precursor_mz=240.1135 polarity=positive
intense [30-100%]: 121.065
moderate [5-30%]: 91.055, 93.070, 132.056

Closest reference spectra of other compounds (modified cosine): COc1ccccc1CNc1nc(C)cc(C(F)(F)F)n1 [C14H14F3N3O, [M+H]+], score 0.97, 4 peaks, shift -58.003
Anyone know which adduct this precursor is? [M+H]+
Predicted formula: C14H13N3O
Substructure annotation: methoxy, nitrile, benzene ring, pyridine
Assigned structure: COc1ccccc1CNc1ccc(C#N)cn1
Which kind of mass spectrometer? Bruker timsTOF Pro 2
CE: 20 eV
CCS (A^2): 155.6
